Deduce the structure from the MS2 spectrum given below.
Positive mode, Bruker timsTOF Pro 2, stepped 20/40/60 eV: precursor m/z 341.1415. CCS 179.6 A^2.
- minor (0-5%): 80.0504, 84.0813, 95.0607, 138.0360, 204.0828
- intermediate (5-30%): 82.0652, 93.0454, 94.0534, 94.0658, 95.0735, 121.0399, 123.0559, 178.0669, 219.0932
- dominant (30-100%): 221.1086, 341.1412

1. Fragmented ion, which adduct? [M+H]+
2. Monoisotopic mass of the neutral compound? 340.1336
3. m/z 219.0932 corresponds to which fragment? C12H12FN2O+
4. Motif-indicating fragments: 84.0813 = tetrahydropyridinium (piperidine type)
5. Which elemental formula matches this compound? C18H17FN4O2
6. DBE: 12
7. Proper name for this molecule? 1-[4-(6-fluoro-1,2-benzoxazol-3-yl)piperidin-1-yl]-2-(pyrimidin-5-yl)ethan-1-one
8. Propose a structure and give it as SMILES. O=C(Cc1cncnc1)N1CCC(c2noc3cc(F)ccc23)CC1
